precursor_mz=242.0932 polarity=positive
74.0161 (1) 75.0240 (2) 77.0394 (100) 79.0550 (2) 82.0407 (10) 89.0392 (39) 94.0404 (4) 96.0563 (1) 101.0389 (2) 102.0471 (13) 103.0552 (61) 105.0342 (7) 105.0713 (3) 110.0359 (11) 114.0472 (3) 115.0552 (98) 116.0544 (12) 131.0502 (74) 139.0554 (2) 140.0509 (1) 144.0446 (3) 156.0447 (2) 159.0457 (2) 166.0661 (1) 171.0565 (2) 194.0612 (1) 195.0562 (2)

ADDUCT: [M+H]+
CANDIDATE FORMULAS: C7H17Cl2N5 (-0.7 ppm), C10H12FN3O3 (-1.4 ppm), C13H11N3O2 (+3.3 ppm), C11H16NO3P (-3.6 ppm), C5H16ClN7S (-7.1 ppm); 14 CHNOPSFCl formulas within 10 ppm
FORMULA: C13H11N3O2
DIAGNOSTIC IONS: 77.0394 = phenyl
SMILES: N(C(=O)C1=Cc2ccccc2OC1)c1cc[nH]n1
INSTRUMENT: Bruker timsTOF Pro 2
COLLISION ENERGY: 60 eV
CCS: 154.3
